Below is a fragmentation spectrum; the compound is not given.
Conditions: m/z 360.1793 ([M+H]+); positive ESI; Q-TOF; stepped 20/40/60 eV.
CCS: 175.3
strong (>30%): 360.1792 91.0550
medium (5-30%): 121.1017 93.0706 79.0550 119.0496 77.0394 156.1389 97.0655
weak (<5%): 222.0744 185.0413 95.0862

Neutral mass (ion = [M+H]+): 360.1793 - 1.0073 = 359.1720 Da.
Mass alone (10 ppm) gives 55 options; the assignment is C18H24F3NO3, error +3.3 ppm, RDBE 6.
Can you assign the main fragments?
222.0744 C9H11F3NO2+, loss of C9H14O
185.0413 C9H7F2O2+, loss of C9H18FNO
156.1389 C9H18NO+, loss of C9H7F3O2
121.1017 C9H13+, loss of C9H12F3NO3
119.0496 C8H7O+, loss of C10H18F3NO2
97.0655 C6H9O+, loss of C12H16F3NO2
95.0862 C7H11+, loss of C11H14F3NO3
Which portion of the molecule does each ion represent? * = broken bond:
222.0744 *NC(CO)c1ccccc1OC(F)(F)F
156.1389 *NC1CCC2(CCCO2)CC1
119.0496 *c1ccccc1C(*)CO
Answer: C18H24F3NO3, OCC(NC1CCC2(CCCO2)CC1)c1ccccc1OC(F)(F)F
